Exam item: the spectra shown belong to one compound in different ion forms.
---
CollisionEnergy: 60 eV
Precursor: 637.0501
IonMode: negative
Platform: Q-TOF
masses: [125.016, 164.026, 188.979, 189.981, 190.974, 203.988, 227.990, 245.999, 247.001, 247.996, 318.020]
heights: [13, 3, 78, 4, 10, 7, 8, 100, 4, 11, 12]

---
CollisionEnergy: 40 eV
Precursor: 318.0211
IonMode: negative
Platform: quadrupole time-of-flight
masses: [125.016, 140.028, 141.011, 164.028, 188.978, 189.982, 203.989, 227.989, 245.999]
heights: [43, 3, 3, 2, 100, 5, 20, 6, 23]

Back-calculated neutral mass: 319.0287 from 637.0501 as [2M-H]-, 319.0284 from 318.0211 as [M-H]-.
{"formula": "C12H14ClNO5S", "fragments": "from the [M-H]- precursor, 245.999 C9H9ClNO3S-; 227.989 C9H7ClNO2S-; 203.989 C7H7ClNO2S-; 188.978 C7H6ClO2S-; 125.016 C7H6Cl-", "smiles": "Cc1c(Cl)cc(C(=O)O)cc1S(=O)(=O)N1CCC1CO"}
